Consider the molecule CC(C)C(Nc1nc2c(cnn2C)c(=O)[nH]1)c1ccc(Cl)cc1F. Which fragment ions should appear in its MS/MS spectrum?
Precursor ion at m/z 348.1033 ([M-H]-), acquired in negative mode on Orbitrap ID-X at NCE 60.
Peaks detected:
95.0613 100
108.9850 21 C6H2Cl-
128.9912 26 C6H3ClF-
201.0419 6
218.1048 17 C10H12N5O-
234.0423 14
249.0658 30 C13H7N5O-
